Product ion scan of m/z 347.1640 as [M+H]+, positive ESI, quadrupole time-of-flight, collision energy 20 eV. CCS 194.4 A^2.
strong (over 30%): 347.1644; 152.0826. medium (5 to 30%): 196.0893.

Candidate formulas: C13H20F2N6O3 (+0.7 ppm), C18H23ClN4O (+2.0 ppm), C11H25F2N4O4P (-4.1 ppm), C11H17F3N10 (-6.5 ppm), C11H22N8O3S (+9.1 ppm); 65 CHNOPSFCl formulas within 10 ppm. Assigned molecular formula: C18H23ClN4O. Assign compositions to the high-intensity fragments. 196.0893 C11H15ClN+; 152.0826 C7H10N3O+. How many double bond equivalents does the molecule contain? 9. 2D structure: Cc1nn(C)c(C)c1NC(=O)N1CCC(c2cccc(Cl)c2)CC1.
